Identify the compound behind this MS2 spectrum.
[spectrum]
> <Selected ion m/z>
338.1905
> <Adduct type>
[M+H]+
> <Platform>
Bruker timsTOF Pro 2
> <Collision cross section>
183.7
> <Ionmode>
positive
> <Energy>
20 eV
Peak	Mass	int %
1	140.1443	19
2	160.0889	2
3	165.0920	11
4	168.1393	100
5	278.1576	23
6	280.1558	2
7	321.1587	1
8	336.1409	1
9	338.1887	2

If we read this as [M+H]+, the neutral should be 338.1905 - 1.0073 = 337.1832 Da.
Accurate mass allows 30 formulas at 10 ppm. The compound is C17H27N3O2S (+2.4 ppm, 6 rings plus double bonds).
Peak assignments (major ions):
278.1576 C16H24NOS+, loss of CH4N2O
168.1393 C10H18NO+, loss of C7H10N2OS
140.1443 C9H18N+, loss of C8H10N2O2S
The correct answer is [3-oxo-3-(4-propylazepan-1-yl)-1-(thiophen-2-yl)propyl]urea, C17H27N3O2S, SMILES CCCC1CCCN(C(=O)CC(NC(N)=O)c2cccs2)CC1.
